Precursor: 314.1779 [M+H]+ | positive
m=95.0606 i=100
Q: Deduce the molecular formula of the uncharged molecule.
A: C17H20FN5
Q: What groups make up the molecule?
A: secondary amine, aniline nitrogen, nitrile, benzene ring, piperidine, pyrazole, aryl fluoride
Q: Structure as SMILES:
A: Cn1cc(CNC2CCCN(c3ccc(C#N)cc3F)C2)cn1
Q: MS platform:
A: Bruker timsTOF Pro 2
Q: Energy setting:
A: 20/40/60 eV combined
Q: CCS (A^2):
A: 180.1
